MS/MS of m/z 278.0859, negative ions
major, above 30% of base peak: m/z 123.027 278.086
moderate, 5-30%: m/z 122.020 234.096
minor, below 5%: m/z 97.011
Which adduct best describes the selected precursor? [M-H]-. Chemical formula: C14H17NO3S. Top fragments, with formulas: 234.096 C13H16NOS-; 123.027 C7H7S-; 122.020 C7H6S-. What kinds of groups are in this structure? carboxylic acid; amide; pyrrolidine; thiophene. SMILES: C(=O)(O)C1(C)CCN(C(=O)c2sccc2C2CC2)C1. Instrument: Bruker timsTOF Pro 2. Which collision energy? stepped 20/40/60 eV. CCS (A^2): 166.1.
